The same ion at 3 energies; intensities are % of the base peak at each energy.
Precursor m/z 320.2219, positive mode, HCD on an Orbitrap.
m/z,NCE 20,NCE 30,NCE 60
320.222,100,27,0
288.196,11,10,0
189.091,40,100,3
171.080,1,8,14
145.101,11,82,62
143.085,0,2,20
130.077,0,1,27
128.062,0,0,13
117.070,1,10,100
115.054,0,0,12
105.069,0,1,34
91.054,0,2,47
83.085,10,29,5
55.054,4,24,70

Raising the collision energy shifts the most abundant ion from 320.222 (C19H30NO3+) to 117.070 (C9H9+).
adduct: [M+H]+
fragments: 288.196 C18H26NO2+; 189.091 C12H13O2+; 171.080 C12H11O+; 145.101 C11H13+; 143.085 C11H11+; 130.077 C10H10+; 128.062 C10H8+; 117.070 C9H9+
formula: C19H29NO3
smiles: COCC(CC(C)C)NCC1CCCc2ccc(C(=O)O)cc21
name: 8-{[(1-methoxy-4-methylpentan-2-yl)amino]methyl}-5,6,7,8-tetrahydronaphthalene-2-carboxylic acid
